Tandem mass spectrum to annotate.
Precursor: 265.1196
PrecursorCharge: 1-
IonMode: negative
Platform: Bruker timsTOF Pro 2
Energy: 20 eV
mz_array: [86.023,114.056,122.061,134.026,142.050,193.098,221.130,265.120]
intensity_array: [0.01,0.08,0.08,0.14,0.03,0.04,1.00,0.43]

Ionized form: [M-H]-. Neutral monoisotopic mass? 266.1267. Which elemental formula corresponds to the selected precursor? C13H17N2O4-. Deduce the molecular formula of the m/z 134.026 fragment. C7H4NO2-. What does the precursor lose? CO2 (carbon dioxide) to 221.130. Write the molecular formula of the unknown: C13H18N2O4. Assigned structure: CCN(CC(=O)O)CC(=O)Nc1cccc(OC)c1.
